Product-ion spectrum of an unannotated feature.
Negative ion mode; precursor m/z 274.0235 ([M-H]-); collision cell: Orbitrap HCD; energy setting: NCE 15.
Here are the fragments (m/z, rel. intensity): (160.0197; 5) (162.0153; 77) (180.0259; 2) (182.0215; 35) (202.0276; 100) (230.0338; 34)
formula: C10H5F4N3O2
groups: carboxylic acid; benzene ring; trifluoromethyl; aryl fluoride
smiles: O=C(O)c1nnn(-c2cccc(F)c2)c1C(F)(F)F
